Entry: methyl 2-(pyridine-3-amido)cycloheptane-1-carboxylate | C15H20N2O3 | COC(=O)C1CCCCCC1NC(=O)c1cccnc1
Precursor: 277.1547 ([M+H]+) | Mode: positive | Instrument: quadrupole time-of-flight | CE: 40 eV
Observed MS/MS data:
78.0340 53
80.0497 29
95.0860 68
106.0291 100
108.0446 26
123.0556 63
123.0808 19
149.0346 47
Ion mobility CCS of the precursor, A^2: 172.7
